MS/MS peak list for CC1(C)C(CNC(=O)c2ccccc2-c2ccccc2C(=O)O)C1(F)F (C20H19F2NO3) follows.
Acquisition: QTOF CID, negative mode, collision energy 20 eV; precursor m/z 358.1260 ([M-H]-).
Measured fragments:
Ion m/z	int (%)
358.1260	41
314.1363	100
294.1309	9
274.1236	17
196.0769	3
153.0709	6
Ion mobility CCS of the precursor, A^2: 179.5
